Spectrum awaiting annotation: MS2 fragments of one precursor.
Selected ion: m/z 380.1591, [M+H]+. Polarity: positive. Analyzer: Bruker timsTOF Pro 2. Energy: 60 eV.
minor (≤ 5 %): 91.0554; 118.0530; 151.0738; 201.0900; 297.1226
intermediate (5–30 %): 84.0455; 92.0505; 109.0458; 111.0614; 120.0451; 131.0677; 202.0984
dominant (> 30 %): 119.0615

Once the [M+H]+ adduct is accounted for, M = 380.1591 - 1.0073 = 379.1518 Da.
Formula: C19H20F3N3O2, +2.8 ppm, RDBE 10 (one of 95 candidates at 10 ppm).
Reading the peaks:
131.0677 C7H9F2+, loss of C12H12FN3O2
84.0455 C4H6NO+, loss of C15H15F3N2O
Compound: Cc1cc(=O)[nH]c(-c2ccc(NC(=O)C3CCCC(C(F)(F)F)C3)cc2)n1; Formula: C19H20F3N3O2
Stereochemical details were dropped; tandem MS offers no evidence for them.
